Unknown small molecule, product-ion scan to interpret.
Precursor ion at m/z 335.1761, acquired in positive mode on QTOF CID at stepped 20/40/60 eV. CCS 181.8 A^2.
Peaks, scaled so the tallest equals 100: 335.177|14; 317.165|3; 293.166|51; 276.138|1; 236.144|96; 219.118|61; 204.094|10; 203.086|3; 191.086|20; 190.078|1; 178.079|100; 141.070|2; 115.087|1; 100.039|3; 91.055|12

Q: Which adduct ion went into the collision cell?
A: [M+H]+
Q: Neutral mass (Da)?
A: 334.1681
Q: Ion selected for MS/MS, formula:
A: C21H23N2O2+
Q: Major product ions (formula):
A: 293.166 C19H21N2O+, 236.144 C17H18N+, 219.118 C17H15+, 204.094 C16H12+, 203.086 C16H11+, 191.086 C15H11+, 178.079 C14H10+, 91.055 C7H7+
Q: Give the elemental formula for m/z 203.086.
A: C16H11+
Q: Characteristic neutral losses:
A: C2H2O (ketene) to 293.166
Q: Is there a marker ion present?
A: 91.055 = benzyl/tropylium
Q: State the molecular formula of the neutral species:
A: C21H22N2O2
Q: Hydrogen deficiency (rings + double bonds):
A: 12
Q: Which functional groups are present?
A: amide, benzene ring
Q: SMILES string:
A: c1cccc2c1C1c3ccccc3C2CC1CNC(=O)CNC(C)=O
Q: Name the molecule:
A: 2-acetamido-N-({tetracyclo[6.6.2.0^{2,7}.0^{9,14}]hexadeca-2,4,6,9,11,13-hexaen-15-yl}methyl)acetamide
